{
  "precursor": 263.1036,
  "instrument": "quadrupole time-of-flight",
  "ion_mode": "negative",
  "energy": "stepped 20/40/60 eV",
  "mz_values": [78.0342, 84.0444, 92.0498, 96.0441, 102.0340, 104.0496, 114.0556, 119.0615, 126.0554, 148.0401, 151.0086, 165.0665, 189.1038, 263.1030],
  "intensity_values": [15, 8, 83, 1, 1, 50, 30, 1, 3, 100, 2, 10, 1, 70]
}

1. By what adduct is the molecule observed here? [M-H]-
2. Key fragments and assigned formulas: 148.0401 C8H6NO2-; 114.0556 C5H8NO2-; 104.0496 C7H6N-; 92.0498 C6H6N-; 78.0342 C5H4N-
3. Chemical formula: C13H16N2O4
4. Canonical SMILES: O=C(NC(Cc1ccncc1)C(=O)O)C1CCOC1
